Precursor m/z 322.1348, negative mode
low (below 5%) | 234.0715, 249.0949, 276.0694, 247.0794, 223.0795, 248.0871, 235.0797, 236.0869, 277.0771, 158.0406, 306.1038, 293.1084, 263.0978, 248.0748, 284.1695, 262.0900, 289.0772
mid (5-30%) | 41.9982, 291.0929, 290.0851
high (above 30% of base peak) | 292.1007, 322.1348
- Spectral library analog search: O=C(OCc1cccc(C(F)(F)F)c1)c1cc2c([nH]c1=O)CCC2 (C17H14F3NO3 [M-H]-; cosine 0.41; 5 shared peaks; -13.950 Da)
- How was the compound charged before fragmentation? [M-H]-
- What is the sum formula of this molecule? C19H18FN3O
- Calculated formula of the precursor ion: C19H17FN3O-
- Losses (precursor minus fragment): CH5N (methylamine) to 291.0929
- Peaks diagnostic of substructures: 41.9982 = cyanate
- Can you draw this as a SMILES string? CNCc1ccc(-c2[nH]c3cc(F)cc4c3c2CCNC4=O)cc1
- Library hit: Rucaparib
- Which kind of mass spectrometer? Orbitrap ID-X, MSn scans merged into one pseudo-MS2
- Energy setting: stepped or merged NCE 20/40/45/60
